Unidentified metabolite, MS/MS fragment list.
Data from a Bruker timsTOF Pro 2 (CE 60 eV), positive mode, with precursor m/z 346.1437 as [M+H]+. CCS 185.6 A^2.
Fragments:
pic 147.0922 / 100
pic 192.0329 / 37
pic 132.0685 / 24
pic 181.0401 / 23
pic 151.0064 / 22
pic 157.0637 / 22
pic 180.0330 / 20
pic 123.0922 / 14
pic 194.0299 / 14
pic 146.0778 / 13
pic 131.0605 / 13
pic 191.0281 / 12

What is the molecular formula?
C17H20ClN5O
Structure, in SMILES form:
c1(C)nc(C2CC(OC)CN2c2ncc(Cl)c(C)c2C#N)[nH]c1C
